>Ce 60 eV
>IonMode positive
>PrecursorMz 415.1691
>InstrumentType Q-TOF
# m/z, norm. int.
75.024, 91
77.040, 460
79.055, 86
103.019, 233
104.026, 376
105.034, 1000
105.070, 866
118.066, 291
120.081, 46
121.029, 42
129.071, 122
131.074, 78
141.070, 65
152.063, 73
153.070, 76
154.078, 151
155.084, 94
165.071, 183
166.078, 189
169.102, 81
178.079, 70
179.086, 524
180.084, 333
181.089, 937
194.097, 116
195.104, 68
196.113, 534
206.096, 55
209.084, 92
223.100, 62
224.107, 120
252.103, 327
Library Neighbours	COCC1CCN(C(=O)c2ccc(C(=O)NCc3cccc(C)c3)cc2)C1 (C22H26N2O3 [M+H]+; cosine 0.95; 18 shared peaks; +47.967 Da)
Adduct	[M+H]+
Candidate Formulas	C22H26N2O4S (+1.2 ppm), C12H24F2N8O4S (+2.2 ppm), C17H24F2N6O2S (-7.6 ppm); 155 CHNOPSFCl formulas within 10 ppm
Formula	C22H26N2O4S
Fragments	196.113 C14H14N+; 105.070 C8H9+; 105.034 C7H5O+; 104.026 C7H4O+; 77.040 C6H5+
Groups	amide, sulfone, benzene ring, piperidine
Smiles	Cc1cccc(CNC(=O)c2ccc(C(=O)N3CCCC(S(C)(=O)=O)C3)cc2)c1
